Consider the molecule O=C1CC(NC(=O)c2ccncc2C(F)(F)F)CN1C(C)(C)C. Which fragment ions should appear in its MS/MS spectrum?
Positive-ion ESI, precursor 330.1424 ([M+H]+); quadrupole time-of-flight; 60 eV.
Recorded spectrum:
{78.036, 3} {79.043, 4} {82.029, 3} [C4H4NO+] {84.045, 22} [C4H6NO+] {85.040, 4} {99.056, 5} [C4H7N2O+] {101.022, 4} {127.050, 5} [C5H7N2O2+] {128.031, 19} {143.042, 3} {146.023, 2} {147.030, 6} [C6H4F3N+] {148.037, 100} [C6H5F3N+] {163.049, 4} {191.044, 4} [C7H6F3N2O+]
